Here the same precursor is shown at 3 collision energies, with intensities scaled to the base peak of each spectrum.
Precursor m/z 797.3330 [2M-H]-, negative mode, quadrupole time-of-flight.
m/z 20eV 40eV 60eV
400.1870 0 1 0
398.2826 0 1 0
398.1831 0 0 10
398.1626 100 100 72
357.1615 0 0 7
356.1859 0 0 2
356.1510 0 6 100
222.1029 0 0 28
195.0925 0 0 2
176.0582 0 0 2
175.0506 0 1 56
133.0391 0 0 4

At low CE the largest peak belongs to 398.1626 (C23H20N5O2-); by high CE, 356.1510 (C21H18N5O-) is largest.
1. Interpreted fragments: 398.1626 C23H20N5O2-, 356.1510 C21H18N5O-, 222.1029 C14H12N3-, 175.0506 C9H7N2O2-
2. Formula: C23H21N5O2
3. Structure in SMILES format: CCn1ncc2c(C(=O)Nc3cccc(NC(C)=O)c3)cc(-c3ccccc3)nc21
